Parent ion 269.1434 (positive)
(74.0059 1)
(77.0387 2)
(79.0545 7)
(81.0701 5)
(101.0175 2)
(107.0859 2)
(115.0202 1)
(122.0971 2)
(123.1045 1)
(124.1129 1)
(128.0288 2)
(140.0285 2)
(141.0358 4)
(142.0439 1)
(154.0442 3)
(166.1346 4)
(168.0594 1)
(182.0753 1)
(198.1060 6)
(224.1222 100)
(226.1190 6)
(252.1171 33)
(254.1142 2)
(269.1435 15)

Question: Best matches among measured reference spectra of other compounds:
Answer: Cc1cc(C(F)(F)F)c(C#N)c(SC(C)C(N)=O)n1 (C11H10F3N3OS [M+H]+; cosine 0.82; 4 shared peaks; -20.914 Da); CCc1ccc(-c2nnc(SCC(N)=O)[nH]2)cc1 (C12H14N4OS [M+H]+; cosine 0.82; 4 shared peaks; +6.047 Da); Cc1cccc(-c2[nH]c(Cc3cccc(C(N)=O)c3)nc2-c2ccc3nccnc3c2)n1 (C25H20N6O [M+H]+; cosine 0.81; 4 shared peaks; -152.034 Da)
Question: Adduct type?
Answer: [M+H]+
Question: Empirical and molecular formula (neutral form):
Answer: C12H20N4OS
Question: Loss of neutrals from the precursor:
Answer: H3N (ammonia) to 252.1171; CH3NO (formamide (or NH3 + CO)) to 224.1222
Question: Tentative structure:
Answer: CC(Sc1nc(CCC2CCCC2)n[nH]1)C(N)=O
Question: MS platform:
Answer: Bruker timsTOF Pro 2
Question: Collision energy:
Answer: 20/40/60 eV combined
Question: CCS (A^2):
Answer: 166.8
